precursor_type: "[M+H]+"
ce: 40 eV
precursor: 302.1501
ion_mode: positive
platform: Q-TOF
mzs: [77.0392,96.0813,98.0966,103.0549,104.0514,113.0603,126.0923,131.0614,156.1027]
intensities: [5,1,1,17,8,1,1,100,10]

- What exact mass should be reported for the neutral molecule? 301.1426
- Annotated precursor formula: C16H20N3O3+
- Key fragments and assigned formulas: 156.1027 C8H14NO2+, 131.0614 C8H7N2+, 104.0514 C7H6N+, 77.0392 C6H5+
- Seeing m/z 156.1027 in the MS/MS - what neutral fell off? C8H6N2O
- Chemical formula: C16H19N3O3
- DBE: 9
- Which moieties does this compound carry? carboxylic acid, amide, benzene ring, piperidine, pyrazole
- What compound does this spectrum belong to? 1-[2-(1H-indazol-1-yl)acetyl]-3-methylpiperidine-4-carboxylic acid
- Compound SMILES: CC1CN(C(=O)Cn2ncc3ccccc32)CCC1C(=O)O
